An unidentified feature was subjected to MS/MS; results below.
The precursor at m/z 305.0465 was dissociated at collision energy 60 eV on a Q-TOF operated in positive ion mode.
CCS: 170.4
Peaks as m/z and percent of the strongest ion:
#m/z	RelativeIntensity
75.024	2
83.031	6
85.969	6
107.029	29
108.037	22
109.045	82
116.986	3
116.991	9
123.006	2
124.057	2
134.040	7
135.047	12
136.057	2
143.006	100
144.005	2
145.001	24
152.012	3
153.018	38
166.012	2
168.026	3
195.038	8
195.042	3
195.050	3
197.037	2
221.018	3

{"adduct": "[M+Na]+", "formula": "C13H12ClFN2O2", "smiles": "Cc1cc(C(=O)N(C)Cc2c(F)cccc2Cl)no1"}
